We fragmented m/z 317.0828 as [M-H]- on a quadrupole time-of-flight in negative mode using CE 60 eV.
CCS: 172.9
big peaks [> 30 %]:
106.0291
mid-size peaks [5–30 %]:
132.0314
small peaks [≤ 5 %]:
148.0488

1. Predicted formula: C13H14N6O2S
2. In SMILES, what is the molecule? CS(=O)(=O)c1ccc(CNc2nc(N)nc3nc[nH]c23)cc1
